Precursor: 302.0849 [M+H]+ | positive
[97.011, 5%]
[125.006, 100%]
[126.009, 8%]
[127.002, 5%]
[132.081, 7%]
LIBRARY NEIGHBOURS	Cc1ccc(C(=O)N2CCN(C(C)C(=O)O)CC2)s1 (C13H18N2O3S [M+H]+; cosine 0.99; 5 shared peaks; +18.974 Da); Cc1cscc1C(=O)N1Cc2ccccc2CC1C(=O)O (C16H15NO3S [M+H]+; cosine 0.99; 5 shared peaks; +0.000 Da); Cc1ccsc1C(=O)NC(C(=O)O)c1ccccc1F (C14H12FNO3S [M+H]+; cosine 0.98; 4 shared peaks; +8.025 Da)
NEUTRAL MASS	301.0773
FORMULA	C16H15NO3S
PRECURSOR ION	C16H16NO3S+
GROUPS	carboxylic acid; amide; benzene ring; thiophene
SMILES	Cc1ccc(C(=O)N2CCC(C(=O)O)c3ccccc32)s1
INSTRUMENT	Bruker timsTOF Pro 2
COLLISION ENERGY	40 eV
CCS	163.2
